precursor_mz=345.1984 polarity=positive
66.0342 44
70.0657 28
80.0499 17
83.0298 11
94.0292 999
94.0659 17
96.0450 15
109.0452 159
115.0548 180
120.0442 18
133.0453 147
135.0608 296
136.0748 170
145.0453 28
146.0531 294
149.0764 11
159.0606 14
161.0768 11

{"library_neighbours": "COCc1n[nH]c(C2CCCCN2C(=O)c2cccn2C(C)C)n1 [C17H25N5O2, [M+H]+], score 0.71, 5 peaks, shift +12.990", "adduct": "[M+H]+", "candidate_formulas": "C21H29O2P (+1.8 ppm), C20H25FN2O2 (+3.2 ppm), C15H26ClFN6 (+5.7 ppm), C13H30F2N4S2 (+9.1 ppm); 39 CHNOPSFCl formulas within 10 ppm", "formula": "C20H25FN2O2", "fragments": "146.0531 C10H7F+, 136.0748 C8H10NO+, 135.0608 C9H8F+, 133.0453 C9H6F+, 115.0548 C9H7+, 109.0452 C7H6F+, 94.0292 C5H4NO+, 66.0342 C4H4N+", "diagnostic_ions": "109.0452 = fluorobenzyl", "smiles": "CC(C)n1cccc1C(=O)N(C)C1CCOC(c2ccc(F)cc2)C1", "name": "N-[2-(4-fluorophenyl)oxan-4-yl]-N-methyl-1-(propan-2-yl)-1H-pyrrole-2-carboxamide", "instrument": "Bruker timsTOF Pro 2", "collision_energy": "60 eV"}
